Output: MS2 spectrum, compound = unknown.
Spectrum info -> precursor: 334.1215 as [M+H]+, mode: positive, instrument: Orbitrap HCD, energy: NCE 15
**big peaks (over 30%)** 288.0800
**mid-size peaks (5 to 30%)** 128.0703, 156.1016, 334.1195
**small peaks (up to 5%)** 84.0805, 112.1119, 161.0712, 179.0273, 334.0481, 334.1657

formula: C16H19N3O3S
smiles: CCOC(=O)N1CCC(n2c(=S)[nH]c3ccccc3c2=O)CC1
